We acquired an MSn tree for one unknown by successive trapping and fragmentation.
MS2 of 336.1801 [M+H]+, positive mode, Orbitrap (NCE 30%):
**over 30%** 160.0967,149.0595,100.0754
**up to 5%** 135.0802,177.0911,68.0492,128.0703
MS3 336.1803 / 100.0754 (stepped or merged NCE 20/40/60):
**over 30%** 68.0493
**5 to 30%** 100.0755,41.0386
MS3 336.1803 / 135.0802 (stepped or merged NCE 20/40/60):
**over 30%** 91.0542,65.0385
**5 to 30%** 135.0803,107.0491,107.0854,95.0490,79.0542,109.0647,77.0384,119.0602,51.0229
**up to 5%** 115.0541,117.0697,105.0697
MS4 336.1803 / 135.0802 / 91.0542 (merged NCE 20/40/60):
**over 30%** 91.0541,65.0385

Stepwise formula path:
C18H26NO5+, minus C13H16O4 gives C5H10NO+
C18H26NO5+, minus C9H15NO4 gives C9H11O+, minus C2H4O gives C7H7+
1. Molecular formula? C18H25NO5
2. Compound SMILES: CCOc1ccccc1CCC(=O)N1CC(OC)CC1C(=O)OC
